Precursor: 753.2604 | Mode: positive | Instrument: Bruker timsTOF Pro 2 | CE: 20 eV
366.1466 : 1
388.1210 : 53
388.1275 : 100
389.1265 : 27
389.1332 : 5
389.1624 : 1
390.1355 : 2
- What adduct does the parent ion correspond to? [2M+Na]+
- Which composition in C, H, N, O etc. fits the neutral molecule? C18H18F3N3O2
- What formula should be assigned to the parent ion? C36H36F6N6NaO4+
